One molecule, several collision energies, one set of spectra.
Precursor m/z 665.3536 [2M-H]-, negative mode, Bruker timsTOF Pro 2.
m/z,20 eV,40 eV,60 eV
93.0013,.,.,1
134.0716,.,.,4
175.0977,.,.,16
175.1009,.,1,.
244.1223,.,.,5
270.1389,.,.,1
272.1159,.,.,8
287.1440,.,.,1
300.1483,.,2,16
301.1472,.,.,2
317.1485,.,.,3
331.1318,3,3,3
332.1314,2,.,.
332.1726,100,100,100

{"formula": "C16H23N5O3", "smiles": "COC1CCOCC1NC(=O)c1cc(-c2c(C)nn(C)c2C)n[nH]1", "name": "rac-N-[(3R,4R)-4-methoxyoxan-3-yl]-1',3',5'-trimethyl-1H,1'H-[3,4'-bipyrazole]-5-carboxamide"}
